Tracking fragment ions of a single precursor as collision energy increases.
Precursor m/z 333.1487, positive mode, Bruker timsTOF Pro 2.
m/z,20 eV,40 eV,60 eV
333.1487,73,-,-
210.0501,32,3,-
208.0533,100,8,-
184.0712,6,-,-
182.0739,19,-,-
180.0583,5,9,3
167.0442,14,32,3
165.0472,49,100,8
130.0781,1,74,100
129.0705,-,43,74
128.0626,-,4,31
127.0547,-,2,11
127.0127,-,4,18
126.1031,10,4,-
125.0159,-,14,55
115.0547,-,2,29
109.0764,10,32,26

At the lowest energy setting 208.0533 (C11H11ClNO+) is the base peak; at the highest, 130.0781 (C10H10+) is.
Adduct	[M+H]+
Fragments	208.0533 C11H11ClNO+, 182.0739 C10H13ClN+, 165.0472 C10H10Cl+, 130.0781 C10H10+, 129.0705 C10H9+, 128.0626 C10H8+, 127.0547 C10H7+, 126.1031 C6H12N3+
Formula	C17H21ClN4O
Smiles	Cn1cc(CCNC(=O)N2CCCC2c2cccc(Cl)c2)cn1
